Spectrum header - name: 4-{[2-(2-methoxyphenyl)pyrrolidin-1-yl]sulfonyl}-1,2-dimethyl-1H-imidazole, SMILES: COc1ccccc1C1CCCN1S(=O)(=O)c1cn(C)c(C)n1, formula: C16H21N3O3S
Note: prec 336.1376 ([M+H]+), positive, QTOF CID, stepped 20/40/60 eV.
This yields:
# mid, 5 to 30%
131.0498,121.0654
# high, over 30%
336.1385,228.0808,161.0970,159.0229,146.0732,91.0548
CCS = 171.2
